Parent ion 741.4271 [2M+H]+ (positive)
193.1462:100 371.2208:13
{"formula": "C19H26N6O2", "smiles": "C1CN(CC(=O)Nc2ccc(NC(C)=O)cc2)CCC1c1n[nH]c(CC)n1", "instrument": "Bruker timsTOF Pro 2", "collision_energy": "60 eV", "ccs": "277.7"}
